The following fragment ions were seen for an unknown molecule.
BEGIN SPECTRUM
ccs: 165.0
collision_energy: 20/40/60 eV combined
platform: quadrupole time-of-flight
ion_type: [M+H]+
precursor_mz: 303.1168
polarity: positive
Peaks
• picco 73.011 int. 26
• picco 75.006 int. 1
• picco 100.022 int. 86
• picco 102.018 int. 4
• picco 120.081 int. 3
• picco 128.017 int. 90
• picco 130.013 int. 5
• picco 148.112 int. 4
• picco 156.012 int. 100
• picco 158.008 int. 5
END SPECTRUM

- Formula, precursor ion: C16H19N2O2S+
- Assign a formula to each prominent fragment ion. 156.012 C6H6NO2S+, 148.112 C10H14N+, 128.017 C5H6NOS+, 100.022 C4H6NS+
- What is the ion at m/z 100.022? C4H6NS+
- Provide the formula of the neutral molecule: C16H18N2O2S
- Suggested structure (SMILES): Cc1ccc2c(c1)CCCN2C(=O)Cn1c(C)csc1=O
